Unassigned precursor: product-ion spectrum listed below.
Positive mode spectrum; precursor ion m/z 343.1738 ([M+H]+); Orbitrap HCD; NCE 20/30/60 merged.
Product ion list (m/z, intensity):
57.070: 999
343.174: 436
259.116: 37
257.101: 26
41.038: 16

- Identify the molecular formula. C16H21F3N4O
- Annotation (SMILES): CC(C)(C)C(=O)N1CC2CN(c3nccc(C(F)(F)F)n3)CC2C1
